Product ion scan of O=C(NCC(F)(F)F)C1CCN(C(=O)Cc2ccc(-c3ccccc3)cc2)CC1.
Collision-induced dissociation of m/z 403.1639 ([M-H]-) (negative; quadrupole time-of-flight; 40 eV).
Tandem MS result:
    (68.997,3) (CF3-)
    (121.078,6)
    (149.073,11)
    (167.087,13) (C13H11-)
    (169.078,9) (C8H10FN2O-)
    (189.085,20)
    (193.066,6) (C14H9O-)
    (209.091,100) (C8H12F3N2O-)
CCS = 205.1
